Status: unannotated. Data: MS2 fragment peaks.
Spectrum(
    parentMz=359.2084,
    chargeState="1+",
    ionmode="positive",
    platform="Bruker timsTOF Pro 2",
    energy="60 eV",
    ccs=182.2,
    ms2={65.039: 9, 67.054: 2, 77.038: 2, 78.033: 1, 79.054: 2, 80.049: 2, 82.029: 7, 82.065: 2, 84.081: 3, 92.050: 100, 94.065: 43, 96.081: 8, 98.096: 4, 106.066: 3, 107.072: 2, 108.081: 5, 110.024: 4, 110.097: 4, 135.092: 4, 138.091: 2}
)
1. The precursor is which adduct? [M+H]+
2. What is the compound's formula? C19H26N4O3
3. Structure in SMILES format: COCc1nocc1C(=O)N1CCCC(CN(C)Cc2cccnc2)C1
4. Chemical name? ({1-[3-(methoxymethyl)-1,2-oxazole-4-carbonyl]piperidin-3-yl}methyl)(methyl)[(pyridin-3-yl)methyl]amine
